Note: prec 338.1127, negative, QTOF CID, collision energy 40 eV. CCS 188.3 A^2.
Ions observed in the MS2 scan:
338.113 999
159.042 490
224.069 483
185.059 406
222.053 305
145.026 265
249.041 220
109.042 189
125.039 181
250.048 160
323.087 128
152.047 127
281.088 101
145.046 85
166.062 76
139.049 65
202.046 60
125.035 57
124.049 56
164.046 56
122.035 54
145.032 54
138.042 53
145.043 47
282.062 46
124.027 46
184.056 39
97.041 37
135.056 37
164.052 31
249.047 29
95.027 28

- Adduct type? [M-H]-
- Anyone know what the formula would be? C16H16F3N3O2
- Tentative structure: Cn1nc(C(=O)N2CC(Cc3cccc(C(F)(F)F)c3)C2)cc1O
